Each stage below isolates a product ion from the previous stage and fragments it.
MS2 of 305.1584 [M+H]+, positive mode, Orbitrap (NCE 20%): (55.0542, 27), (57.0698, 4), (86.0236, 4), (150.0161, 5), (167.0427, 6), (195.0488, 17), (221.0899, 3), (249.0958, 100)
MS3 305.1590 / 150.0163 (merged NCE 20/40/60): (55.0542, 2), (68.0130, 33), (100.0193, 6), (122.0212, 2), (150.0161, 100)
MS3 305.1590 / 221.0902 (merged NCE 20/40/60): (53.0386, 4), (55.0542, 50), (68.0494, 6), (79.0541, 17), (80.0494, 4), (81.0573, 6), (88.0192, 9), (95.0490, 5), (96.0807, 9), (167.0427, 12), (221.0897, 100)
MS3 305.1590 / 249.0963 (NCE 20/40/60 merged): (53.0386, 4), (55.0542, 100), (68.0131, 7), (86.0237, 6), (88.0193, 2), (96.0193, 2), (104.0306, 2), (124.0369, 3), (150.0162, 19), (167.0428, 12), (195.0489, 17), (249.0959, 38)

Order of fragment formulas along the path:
C13H20F3N4O+, minus C8H17N3 gives C5H3F3NO+
C13H20F3N4O+, minus C4H8 gives C9H12F3N4O+
{"formula": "C13H19F3N4O", "smiles": "CC(C)(C)n1cc(C(=O)N(CC(F)(F)F)C2CCC2)nn1"}
